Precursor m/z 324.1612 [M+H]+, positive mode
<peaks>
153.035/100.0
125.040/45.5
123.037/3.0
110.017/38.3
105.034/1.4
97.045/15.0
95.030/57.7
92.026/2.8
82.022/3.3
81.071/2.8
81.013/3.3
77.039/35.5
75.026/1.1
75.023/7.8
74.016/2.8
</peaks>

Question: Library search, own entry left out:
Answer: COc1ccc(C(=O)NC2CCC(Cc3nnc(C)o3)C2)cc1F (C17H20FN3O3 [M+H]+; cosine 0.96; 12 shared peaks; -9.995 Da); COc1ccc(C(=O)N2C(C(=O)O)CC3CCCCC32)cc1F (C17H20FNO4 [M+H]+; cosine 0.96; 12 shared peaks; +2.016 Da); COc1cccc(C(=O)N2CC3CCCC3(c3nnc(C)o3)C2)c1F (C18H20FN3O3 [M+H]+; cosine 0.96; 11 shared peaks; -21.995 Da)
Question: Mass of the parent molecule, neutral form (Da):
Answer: 323.1533
Question: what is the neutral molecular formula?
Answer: C17H22FNO4
Question: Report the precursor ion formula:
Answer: C17H23FNO4+
Question: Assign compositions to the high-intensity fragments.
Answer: 153.035 C8H6FO2+; 125.040 C7H6FO+; 110.017 C6H3FO+; 97.045 C6H6F+; 95.030 C6H4F+
Question: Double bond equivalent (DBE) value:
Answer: 7
Question: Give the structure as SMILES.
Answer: C(=O)(NC1(C(=O)OCC)CCCCC1)c1ccc(OC)c(F)c1
Question: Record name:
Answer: ethyl 1-(3-fluoro-4-methoxybenzamido)cyclohexane-1-carboxylate
Question: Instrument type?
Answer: Bruker timsTOF Pro 2
Question: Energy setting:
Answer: 60 eV
Question: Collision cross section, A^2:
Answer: 193.4
